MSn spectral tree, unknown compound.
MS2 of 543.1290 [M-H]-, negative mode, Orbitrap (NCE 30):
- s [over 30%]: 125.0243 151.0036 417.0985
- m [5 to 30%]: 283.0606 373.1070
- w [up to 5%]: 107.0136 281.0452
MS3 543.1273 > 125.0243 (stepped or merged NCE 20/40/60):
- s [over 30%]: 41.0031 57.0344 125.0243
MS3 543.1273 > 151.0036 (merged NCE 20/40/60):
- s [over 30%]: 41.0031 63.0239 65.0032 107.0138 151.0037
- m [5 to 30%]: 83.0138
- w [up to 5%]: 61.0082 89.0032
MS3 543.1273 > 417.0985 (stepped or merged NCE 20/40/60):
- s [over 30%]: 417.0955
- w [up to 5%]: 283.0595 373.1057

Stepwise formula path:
C30H23O10- -(C24H18O7)-> C6H5O3-
C30H23O10- -(C23H20O6)-> C7H3O4-
C30H23O10- -(C6H6O3)-> C24H17O7-
From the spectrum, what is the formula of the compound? C30H24O10
Assigned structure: O=C1c2c(O)cc(O)cc2OC(c2ccc(O)cc2)C1c1c(O)cc(O)c2c1OC(c1ccc(O)cc1)C(O)C2
